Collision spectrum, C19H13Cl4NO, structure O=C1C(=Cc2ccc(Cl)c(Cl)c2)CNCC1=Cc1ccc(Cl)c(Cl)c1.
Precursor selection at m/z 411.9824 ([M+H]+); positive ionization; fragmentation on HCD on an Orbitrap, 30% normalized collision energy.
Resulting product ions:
Ion m/z|INTENSITY|ion
158.976|100|
173.988|14|
184.992|9|C9H7Cl2+
196.993|7|C10H7Cl2+
198.971|46|C9H5Cl2O+
210.971|18|C10H5Cl2O+
227.999|9|C10H8Cl2NO+
253.006|22|C12H9Cl2NO+
